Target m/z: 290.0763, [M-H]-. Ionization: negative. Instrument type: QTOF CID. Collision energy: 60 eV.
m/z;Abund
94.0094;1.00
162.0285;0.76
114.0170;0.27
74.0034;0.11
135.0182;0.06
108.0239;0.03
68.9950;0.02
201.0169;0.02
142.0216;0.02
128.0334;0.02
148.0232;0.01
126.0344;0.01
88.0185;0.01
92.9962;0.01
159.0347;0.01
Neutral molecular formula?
C11H12F3N3O3
SMILES:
C(F)(F)(F)c1ccc(N2CCCC(O)(C(=O)O)C2)nn1
